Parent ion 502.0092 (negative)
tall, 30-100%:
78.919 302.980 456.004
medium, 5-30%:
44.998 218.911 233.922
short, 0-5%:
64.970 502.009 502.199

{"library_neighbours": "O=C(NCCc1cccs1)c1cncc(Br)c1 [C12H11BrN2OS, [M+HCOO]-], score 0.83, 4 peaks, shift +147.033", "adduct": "[M+HCOO]-", "formula": "C17H20BrN3O3S2", "fragments": "456.004 C17H19BrN3O3S2-; 233.922 C6H5BrNO2S-; 78.919 Br-", "diagnostic_ions": "78.919 = bromide", "smiles": "O=S(=O)(c1cccc(Br)c1)N1CCN(C(=O)NC(C)c2cccs2)CC1", "instrument": "Orbitrap ID-X", "collision_energy": "NCE 15/20/60 merged"}
